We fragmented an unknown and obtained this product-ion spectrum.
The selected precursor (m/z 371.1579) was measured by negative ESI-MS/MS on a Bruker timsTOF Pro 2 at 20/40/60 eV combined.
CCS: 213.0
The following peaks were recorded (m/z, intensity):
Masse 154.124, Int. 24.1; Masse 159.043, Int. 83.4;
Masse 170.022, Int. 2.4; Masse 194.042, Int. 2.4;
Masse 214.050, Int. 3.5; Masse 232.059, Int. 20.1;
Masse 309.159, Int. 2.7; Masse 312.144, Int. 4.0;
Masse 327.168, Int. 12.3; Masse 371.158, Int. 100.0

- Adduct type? [M-H]-
- what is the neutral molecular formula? C18H23F3N2O3
- Structural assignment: c1cc(CN(CC(=O)O)C(=O)C2CCN(C)C(C)C2)ccc1C(F)(F)F
